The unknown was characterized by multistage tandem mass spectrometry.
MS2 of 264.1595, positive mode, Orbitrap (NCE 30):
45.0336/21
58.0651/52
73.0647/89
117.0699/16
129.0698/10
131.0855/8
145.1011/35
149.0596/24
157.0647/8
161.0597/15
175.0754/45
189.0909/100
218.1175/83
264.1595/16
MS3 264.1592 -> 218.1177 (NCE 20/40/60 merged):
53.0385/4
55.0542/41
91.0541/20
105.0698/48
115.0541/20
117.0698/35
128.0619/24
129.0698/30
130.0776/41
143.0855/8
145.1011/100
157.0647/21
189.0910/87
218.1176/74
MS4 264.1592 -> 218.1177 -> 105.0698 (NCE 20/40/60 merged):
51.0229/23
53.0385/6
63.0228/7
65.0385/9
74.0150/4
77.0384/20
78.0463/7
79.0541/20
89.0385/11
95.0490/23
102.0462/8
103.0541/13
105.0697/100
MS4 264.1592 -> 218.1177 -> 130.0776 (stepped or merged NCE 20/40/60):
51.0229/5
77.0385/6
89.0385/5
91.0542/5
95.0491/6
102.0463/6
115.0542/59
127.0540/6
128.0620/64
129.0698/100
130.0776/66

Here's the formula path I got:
C15H22NO3+ -(C2H6O)-> C13H16NO2+ -(C5H7NO2)-> C8H9+
C15H22NO3+ -(C2H6O)-> C13H16NO2+ -(C3H6NO2)-> C10H10+
1. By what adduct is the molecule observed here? [M+H]+
2. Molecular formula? C15H21NO3
3. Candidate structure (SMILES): CCOC1CCNC(c2ccc(C(=O)OC)cc2)C1
